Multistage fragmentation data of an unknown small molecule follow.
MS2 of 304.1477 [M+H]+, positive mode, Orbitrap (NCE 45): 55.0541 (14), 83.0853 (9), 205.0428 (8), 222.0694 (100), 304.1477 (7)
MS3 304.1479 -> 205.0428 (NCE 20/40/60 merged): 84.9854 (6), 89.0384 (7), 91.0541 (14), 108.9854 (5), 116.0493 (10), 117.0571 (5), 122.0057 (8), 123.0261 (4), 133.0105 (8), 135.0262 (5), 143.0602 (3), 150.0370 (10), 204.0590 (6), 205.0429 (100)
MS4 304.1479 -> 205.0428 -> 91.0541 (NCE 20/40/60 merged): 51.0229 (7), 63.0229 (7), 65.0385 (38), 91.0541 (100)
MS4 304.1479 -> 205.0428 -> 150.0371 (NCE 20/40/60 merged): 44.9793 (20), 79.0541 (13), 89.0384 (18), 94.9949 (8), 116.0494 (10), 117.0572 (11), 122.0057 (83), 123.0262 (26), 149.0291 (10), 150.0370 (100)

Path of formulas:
C16H22N3OS+ -(C6H13N)-> C10H9N2OS+ -(C2HNO)-> C8H8NS+
FORMULA	C16H21N3OS
SMILES	O=c1[nH]c(NC2CCCCC2)nc2sc3c(c12)CCCC3
